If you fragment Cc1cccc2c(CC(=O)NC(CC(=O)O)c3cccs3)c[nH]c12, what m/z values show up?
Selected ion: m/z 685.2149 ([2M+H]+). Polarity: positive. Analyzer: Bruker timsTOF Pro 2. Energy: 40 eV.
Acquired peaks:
111.0248 ... 7
144.0801 ... 45
155.0164 ... 45
172.0771 ... 11
172.0829 ... 3
189.1038 ... 100
214.0880 ... 4
215.1193 ... 3
259.1163 ... 5
